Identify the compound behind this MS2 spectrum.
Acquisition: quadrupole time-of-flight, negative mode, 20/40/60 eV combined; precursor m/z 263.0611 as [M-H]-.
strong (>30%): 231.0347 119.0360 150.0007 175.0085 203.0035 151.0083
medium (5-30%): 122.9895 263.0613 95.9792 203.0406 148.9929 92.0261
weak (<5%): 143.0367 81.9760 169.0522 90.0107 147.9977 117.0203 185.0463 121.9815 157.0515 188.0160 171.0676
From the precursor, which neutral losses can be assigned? CH4O (methanol) to 231.0347
Identify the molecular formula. C11H12N4O2S
Compound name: methyl 2-cyclopropyl-2-(7H-purin-8-ylsulfanyl)acetate
Inferred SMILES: COC(=O)C(Sc1nc2ncncc2[nH]1)C1CC1
